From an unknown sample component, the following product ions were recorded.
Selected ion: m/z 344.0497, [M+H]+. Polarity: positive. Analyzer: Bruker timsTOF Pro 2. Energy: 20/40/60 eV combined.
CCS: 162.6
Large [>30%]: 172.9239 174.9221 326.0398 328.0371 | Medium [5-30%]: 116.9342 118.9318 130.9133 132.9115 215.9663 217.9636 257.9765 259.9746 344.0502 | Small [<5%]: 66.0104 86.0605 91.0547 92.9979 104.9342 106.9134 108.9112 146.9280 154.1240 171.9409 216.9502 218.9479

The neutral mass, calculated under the [M+H]+ assumption, is 344.0497 - 1.0073 = 343.0424 Da.
Allowing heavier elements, C14H18BrNO4 fits at +1.5 ppm (RDBE 6).
With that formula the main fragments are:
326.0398 C14H17BrNO3+, loss of water (H2O)
257.9765 C9H9BrNO3+, loss of C5H10O
215.9663 C7H7BrNO2+, loss of C7H12O2
172.9239 C5H2BrO2+, loss of C9H17NO2
116.9342 C3H2Br+, loss of C11H17NO4
Answer: C14H18BrNO4, O=C(c1ccoc1Br)N1CCOCC1C1CCCC1O
Heads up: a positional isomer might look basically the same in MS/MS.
